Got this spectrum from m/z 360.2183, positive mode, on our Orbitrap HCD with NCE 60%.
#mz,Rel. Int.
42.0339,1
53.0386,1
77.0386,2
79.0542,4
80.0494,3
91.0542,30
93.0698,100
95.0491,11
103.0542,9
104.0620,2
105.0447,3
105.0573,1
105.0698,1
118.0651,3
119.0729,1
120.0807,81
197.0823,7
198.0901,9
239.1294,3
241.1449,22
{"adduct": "[M+H]+", "formula": "C22H25N5", "diagnostic_ions": "91.0542 = benzyl/tropylium, 77.0386 = phenyl", "class": "Organoheterocyclic compounds > Quinolines and derivatives > Imidazoquinolines", "smiles": "CCCCc1nc2c(N)nc3ccccc3c2n1Cc1ccc(CN)cc1", "name": "TLR7/8 agonist 1"}
